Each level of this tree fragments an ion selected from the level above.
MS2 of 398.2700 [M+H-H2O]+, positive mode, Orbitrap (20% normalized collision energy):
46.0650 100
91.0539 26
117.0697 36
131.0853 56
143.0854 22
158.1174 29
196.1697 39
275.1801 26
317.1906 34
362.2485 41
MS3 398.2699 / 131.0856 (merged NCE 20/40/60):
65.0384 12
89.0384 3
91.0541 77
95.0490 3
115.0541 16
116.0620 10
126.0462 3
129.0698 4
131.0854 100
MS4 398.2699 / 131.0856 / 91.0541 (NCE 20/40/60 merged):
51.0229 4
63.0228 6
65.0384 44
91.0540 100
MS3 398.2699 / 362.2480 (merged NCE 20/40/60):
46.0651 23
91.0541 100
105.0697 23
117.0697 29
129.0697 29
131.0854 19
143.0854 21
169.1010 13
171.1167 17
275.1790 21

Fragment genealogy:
C25H36NO3+, minus C15H25NO3 gives C10H11+, minus C3H4 gives C7H7+
C25H36NO3+, minus H4O2 gives C25H32NO+
{"formula": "C25H37NO4", "class": "Lipids and lipid-like molecules > Fatty Acyls > Eicosanoids", "smiles": "CCNC(=O)CCCC=CCC1C(O)CC(O)C1C=CC(O)CCc1ccccc1", "name": "Bimatoprost"}
